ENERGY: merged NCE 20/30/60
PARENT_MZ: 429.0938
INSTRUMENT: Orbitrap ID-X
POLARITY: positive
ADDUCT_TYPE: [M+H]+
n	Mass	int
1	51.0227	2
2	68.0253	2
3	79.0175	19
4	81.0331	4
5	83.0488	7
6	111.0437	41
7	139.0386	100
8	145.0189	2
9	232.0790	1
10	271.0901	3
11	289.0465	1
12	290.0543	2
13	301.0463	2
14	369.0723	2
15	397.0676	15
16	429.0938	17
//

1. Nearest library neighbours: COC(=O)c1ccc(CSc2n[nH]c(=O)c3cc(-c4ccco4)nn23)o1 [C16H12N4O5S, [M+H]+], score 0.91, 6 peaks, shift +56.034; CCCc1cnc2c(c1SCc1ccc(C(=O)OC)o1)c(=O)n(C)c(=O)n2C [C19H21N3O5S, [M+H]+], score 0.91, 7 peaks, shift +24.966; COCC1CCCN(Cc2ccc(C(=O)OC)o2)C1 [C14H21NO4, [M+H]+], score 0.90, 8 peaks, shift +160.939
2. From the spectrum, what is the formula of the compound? C21H20N2O4S2
3. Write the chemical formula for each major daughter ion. 139.0386 C7H7O3+, 111.0437 C6H7O2+, 79.0175 C5H3O+
4. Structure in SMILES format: c1cc(CSc2nc3c(c(=O)n2-c2cc(C)cc(C)c2)SCC3)oc1C(=O)OC
